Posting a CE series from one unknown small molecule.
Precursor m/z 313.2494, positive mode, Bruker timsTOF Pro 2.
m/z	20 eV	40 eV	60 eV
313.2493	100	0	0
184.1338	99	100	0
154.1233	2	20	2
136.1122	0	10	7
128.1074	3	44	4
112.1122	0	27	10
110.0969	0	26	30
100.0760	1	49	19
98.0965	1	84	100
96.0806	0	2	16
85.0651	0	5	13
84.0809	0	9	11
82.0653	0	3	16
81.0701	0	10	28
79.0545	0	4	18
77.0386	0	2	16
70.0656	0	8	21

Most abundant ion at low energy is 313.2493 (C17H33N2O3+); at high energy it is 98.0965 (C6H12N+).
Q: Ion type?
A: [M+H]+
Q: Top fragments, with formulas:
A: 184.1338 C10H18NO2+; 154.1233 C9H16NO+; 136.1122 C9H14N+; 128.1074 C7H14NO+; 112.1122 C7H14N+; 110.0969 C7H12N+; 100.0760 C5H10NO+; 98.0965 C6H12N+
Q: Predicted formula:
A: C17H32N2O3
Q: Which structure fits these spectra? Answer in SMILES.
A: COC1(C(C)NCC2(CO)COCC3(CCC3)N2C)CCC1
Q: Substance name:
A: [6-({[1-(1-methoxycyclobutyl)ethyl]amino}methyl)-5-methyl-8-oxa-5-azaspiro[3.5]nonan-6-yl]methanol
